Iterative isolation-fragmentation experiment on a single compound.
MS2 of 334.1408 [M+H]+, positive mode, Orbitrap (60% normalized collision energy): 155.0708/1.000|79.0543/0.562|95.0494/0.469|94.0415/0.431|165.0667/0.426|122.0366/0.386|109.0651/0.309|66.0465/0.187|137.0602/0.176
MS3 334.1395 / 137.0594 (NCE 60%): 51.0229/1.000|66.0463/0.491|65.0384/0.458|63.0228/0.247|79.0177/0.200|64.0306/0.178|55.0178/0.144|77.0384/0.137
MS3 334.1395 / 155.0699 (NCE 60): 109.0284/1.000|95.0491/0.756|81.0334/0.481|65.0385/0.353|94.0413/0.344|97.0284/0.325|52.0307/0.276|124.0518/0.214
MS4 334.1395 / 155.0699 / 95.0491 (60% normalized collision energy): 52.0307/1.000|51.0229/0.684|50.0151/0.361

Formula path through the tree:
C16H20N3O5+, minus C8H11N3O3 gives C8H9O2+
Q: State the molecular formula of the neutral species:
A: C16H19N3O5
Q: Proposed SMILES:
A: CCNC(=O)c1nn(-c2ccc(OC)c(OC)c2)c(OC)cc1=O
Q: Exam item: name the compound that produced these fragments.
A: 1-(3,4-DIMETHOXYPHENYL)-N-ETHYL-6-METHOXY-4-OXO-1,4-DIHYDROPYRIDAZINE-3-CARBOXAMIDE
